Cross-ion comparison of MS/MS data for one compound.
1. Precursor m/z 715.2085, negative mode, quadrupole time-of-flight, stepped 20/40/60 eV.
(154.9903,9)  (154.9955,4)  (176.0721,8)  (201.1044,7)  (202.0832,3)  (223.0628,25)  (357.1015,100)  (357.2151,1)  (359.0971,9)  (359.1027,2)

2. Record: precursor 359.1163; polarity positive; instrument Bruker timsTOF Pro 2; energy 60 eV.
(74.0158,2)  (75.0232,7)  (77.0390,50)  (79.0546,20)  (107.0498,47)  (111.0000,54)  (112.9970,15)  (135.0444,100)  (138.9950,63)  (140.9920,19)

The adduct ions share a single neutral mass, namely 358.1079 from 715.2085 as [2M-H]-; 358.1090 from 359.1163 as [M+H]+.
1. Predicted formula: C19H19ClN2O3
2. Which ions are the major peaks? from the [M+H]+ precursor, 138.9950 C7H4ClO+; 135.0444 C8H7O2+; 111.0000 C6H4Cl+; 107.0498 C7H7O+; 77.0390 C6H5+
3. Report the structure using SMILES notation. Cc1ccc(C(=O)N2CCN(C(=O)c3ccc(Cl)cc3)CC2)c(O)c1
